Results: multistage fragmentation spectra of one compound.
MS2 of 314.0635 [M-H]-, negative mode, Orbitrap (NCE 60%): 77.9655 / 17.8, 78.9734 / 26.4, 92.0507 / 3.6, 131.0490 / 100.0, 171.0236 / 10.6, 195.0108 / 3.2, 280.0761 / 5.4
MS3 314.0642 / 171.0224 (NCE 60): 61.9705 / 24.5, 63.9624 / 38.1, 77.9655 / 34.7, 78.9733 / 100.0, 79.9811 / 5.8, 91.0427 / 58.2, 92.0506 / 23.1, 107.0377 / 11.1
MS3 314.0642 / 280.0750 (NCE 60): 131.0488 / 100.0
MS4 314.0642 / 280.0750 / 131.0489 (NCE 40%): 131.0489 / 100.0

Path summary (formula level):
C12H16N3O3S2-, minus C6H9NOS gives C6H7N2O2S-
C12H16N3O3S2-, minus H2S gives C12H14N3O3S-
Question: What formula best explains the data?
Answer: C12H17N3O3S2
Question: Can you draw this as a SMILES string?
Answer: C1CCOC1CNC(=S)Nc1ccc(S(N)(=O)=O)cc1
